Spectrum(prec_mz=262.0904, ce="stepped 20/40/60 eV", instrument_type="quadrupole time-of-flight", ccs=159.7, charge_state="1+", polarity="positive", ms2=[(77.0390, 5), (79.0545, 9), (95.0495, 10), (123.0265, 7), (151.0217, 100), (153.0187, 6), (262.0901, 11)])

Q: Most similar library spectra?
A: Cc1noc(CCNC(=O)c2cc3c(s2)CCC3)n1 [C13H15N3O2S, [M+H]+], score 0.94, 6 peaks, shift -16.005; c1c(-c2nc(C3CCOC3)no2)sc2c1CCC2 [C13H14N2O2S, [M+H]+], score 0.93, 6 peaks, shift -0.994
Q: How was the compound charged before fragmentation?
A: [M+H-H2O]+
Q: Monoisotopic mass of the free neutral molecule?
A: 279.0929
Q: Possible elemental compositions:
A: C14H15ClFN3 (-0.6 ppm), C11H18FNO4S (-1.3 ppm), C14H17NO3S (+2.8 ppm), C12H19F2NS2 (+3.5 ppm); 24 CHNOPSFCl formulas within 10 ppm
Q: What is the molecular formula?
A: C14H17NO3S
Q: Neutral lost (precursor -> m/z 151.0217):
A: C6H9NO
Q: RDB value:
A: 7
Q: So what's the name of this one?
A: rac-(1R,2S)-2-{4H,5H,6H-cyclopenta[b]thiophene-2-amido}cyclopentane-1-carboxylic acid
Q: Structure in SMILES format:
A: O=C(NC1CCCC1C(=O)O)c1cc2c(s1)CCC2
